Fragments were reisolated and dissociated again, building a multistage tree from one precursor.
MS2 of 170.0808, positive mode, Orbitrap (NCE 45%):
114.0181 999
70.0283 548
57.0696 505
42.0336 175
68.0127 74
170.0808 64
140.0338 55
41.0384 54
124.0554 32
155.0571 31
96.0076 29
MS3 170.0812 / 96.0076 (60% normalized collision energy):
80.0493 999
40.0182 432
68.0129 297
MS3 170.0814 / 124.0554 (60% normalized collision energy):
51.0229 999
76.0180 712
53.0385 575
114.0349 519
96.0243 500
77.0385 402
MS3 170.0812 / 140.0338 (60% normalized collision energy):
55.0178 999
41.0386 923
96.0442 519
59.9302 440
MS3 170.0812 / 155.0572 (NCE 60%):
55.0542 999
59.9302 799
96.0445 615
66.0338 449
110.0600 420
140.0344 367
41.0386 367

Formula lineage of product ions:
C8H12NO3+, minus C4H10O gives C4H2NO2+
C8H12NO3+, minus C2H6 gives C6H6NO3+
C8H12NO3+, minus CH3 gives C7H9NO3+
ADDUCT	[M+H]+
FORMULA	C8H11NO3
SMILES	CC(C)(C)c1ncc(C(=O)O)o1
